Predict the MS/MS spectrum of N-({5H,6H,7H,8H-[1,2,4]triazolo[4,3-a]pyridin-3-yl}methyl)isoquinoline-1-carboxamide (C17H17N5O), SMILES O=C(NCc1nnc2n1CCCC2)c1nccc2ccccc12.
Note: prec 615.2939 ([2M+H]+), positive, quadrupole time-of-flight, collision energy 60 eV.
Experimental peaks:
Tall (over 30%): 136.0873 [C7H10N3+]; 308.1515 [C17H18N5O+]
Medium (5 to 30%): 124.0866 [C6H10N3+]; 128.0499 [C9H6N+]; 130.0653 [C9H8N+]; 156.0440 [C10H6NO+]; 179.0927 [C8H11N4O+]; 185.0718 [C11H9N2O+]
